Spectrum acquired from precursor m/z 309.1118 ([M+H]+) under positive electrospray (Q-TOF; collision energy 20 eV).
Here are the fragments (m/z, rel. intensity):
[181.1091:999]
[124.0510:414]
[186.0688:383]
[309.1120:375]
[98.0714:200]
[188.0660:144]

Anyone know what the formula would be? C14H17ClN4O2
Interpreted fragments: 186.0688 C9H13ClNO+, 181.1091 C8H13N4O+, 124.0510 C5H6N3O+
What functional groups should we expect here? urea, benzene ring, pyrazole, aryl chloride
2D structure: CC(CNC(=O)Nc1ccn(C)n1)Oc1ccc(Cl)cc1
